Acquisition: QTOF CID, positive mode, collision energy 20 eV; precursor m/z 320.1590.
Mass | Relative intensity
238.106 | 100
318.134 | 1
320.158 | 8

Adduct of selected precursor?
[M+H]+
Which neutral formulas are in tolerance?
C10H22N7O3P (-1.4 ppm), C14H20F3N3O2 (+3.0 ppm), C16H27ClFNS (-6.1 ppm); 30 CHNOPSFCl formulas within 10 ppm
Anyone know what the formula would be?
C14H20F3N3O2
In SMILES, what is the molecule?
FC(F)(F)COCC(=O)N1CCCCC1Cn1cc(C)cn1
